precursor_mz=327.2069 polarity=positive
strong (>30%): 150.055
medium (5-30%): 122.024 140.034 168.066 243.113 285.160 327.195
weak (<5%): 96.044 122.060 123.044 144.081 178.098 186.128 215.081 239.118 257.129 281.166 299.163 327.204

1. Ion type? [M+H]+
2. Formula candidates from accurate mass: C12H28ClFN6O (-0.3 ppm), C20H26N2O2 (+0.6 ppm), C15H27ClN6 (+3.2 ppm); 13 CHNOPSFCl formulas within 5 ppm
3. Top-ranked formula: C20H26N2O2
4. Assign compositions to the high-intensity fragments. 285.160 C17H21N2O2+; 257.129 C15H17N2O2+; 243.113 C14H15N2O2+; 150.055 C8H8NO2+; 122.024 C6H4NO2+
5. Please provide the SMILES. CCOc1ncccc1C(=O)Nc1c(C(C)C)cccc1C(C)C
6. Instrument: Orbitrap ID-X
7. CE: NCE 30%
